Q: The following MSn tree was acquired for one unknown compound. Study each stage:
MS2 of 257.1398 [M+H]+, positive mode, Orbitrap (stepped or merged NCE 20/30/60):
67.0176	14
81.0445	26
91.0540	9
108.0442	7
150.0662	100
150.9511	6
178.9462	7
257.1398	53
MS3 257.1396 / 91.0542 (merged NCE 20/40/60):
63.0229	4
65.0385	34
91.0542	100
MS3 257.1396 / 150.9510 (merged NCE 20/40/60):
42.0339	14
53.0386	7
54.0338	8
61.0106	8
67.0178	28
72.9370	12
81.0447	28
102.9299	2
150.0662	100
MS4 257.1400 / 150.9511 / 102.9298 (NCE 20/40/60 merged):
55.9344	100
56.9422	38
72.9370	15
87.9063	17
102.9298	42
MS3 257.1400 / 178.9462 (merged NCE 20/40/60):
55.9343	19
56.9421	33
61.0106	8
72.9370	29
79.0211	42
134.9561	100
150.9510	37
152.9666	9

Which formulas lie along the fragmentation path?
C14H17N4O+, minus C7H10N4O gives C7H7+
{"formula": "C14H16N4O", "name": "2-amino-N-benzyl-4,6-dimethylpyrimidine-5-carboxamide", "smiles": "Cc1nc(N)nc(C)c1C(=O)NCc1ccccc1"}
